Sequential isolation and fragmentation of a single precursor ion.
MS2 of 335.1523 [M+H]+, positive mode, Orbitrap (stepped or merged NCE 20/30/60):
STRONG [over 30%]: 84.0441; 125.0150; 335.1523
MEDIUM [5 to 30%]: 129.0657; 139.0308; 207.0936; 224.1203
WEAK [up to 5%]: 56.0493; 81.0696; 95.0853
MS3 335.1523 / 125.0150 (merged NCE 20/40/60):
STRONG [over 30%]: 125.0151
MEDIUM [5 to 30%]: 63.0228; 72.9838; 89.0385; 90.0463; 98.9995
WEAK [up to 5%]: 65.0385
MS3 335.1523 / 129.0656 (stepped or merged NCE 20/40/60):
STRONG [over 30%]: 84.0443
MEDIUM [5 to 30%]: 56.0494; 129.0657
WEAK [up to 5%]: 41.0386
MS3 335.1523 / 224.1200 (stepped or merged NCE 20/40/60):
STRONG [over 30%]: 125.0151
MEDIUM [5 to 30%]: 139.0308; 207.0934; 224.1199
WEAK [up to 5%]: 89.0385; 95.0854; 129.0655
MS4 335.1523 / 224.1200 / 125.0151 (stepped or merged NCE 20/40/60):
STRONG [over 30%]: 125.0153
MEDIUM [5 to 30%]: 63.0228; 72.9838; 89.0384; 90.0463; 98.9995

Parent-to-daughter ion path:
C18H24ClN2O2+, minus C11H18N2O2 gives C7H6Cl+
C18H24ClN2O2+, minus C13H15Cl gives C5H9N2O2+
C18H24ClN2O2+, minus C5H5NO2 gives C13H19ClN+, minus C6H13N gives C7H6Cl+
- MolecularFormula: C18H23ClN2O2
- Inferred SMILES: C1(CNC(=O)C2CCC(=O)N2)(c2ccc(Cl)cc2)CCCCC1
